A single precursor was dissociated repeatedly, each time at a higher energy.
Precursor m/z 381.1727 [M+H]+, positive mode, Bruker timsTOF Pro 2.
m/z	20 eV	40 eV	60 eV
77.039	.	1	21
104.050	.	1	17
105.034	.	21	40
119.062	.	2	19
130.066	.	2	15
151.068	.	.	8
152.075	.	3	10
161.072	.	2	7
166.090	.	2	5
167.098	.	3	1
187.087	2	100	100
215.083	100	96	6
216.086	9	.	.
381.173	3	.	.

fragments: 215.083 C12H11N2O2+, 152.075 C8H9FN2+
formula: C21H21FN4O2
smiles: C1CN(C)c2ccc(F)cc2N1C(=O)CCCc1nnc(-c2ccccc2)o1
